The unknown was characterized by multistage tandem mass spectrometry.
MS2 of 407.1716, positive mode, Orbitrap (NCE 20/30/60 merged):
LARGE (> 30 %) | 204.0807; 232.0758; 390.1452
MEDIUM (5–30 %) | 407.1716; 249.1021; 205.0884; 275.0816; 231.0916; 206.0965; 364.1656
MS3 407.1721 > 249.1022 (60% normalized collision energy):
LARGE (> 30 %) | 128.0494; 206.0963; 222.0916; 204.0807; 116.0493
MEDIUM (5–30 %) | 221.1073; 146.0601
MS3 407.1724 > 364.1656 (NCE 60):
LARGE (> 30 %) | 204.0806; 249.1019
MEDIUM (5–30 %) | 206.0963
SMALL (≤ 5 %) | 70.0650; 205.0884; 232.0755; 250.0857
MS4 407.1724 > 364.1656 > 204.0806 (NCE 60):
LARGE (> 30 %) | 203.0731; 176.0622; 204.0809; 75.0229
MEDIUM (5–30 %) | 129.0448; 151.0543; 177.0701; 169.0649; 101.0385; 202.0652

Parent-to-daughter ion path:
C22H23N4O4+ -(C6H10N2O3)-> C16H13N2O+
C22H23N4O4+ -(CHNO)-> C21H22N3O3+ -(C6H12N2O3)-> C15H10N+
Question: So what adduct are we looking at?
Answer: [M+H]+
Question: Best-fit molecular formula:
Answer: C22H22N4O4
Question: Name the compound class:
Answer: Phenylquinolines
Question: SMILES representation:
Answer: NC(=O)NCCCC(NC(=O)c1cc(-c2ccccc2)nc2ccccc12)C(=O)O
Question: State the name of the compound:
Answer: EiM08-12208
